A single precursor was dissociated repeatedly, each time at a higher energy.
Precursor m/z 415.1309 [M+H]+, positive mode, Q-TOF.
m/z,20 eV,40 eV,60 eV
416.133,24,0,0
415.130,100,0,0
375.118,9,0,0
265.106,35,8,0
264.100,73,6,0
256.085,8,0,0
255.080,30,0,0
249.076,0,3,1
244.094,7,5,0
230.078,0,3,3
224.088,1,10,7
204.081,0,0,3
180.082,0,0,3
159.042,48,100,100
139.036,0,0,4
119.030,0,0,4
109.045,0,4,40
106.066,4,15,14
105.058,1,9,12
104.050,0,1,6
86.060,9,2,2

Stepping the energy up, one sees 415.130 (C19H22F3N2O3S+) lose its lead to 159.042 (C8H6F3+).
Question: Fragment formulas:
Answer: 264.100 C15H13F3N+, 224.088 C15H11FN+, 159.042 C8H6F3+, 109.045 C7H6F+, 106.066 C7H8N+, 105.058 C7H7N+
Question: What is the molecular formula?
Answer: C19H21F3N2O3S
Question: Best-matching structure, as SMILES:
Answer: Cc1ccc(NCc2ccccc2C(F)(F)F)cc1S(=O)(=O)N1CCOCC1
